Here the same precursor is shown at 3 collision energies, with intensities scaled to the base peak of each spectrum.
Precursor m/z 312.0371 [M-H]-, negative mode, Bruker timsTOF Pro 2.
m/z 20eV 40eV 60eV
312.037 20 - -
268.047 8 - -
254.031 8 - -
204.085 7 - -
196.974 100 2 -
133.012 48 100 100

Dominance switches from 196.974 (C8H5O2S2-) to 133.012 (C8H5S-) across the collision energy range.
What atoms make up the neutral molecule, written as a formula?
C13H15NO4S2
Structure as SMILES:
CCCN(CC(=O)O)S(=O)(=O)c1csc2ccccc12
Give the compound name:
2-(N-propyl-1-benzothiophene-3-sulfonamido)acetic acid
